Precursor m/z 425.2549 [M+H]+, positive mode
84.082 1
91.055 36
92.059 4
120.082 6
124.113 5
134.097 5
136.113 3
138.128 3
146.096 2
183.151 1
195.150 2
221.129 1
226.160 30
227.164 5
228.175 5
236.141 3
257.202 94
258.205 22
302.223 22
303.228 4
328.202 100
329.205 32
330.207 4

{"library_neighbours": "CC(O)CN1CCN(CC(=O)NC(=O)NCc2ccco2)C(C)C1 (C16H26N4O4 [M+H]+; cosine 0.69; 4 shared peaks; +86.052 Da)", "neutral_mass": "424.2474", "formula": "C24H32N4O3", "fragments": "328.202 C19H26N3O2+, 302.223 C18H28N3O+, 257.202 C17H25N2+, 228.175 C16H22N+, 226.160 C16H20N+, 134.097 C9H12N+, 120.082 C8H10N+, 91.055 C7H7+", "smiles": "O=C(CN1CCCC1C1CCN(Cc2ccccc2)CC1)NC(=O)NCc1ccco1", "name": "3-{2-[2-(1-benzylpiperidin-4-yl)pyrrolidin-1-yl]acetyl}-1-[(furan-2-yl)methyl]urea", "instrument": "Bruker timsTOF Pro 2", "collision_energy": "40 eV", "ccs": "196.3"}
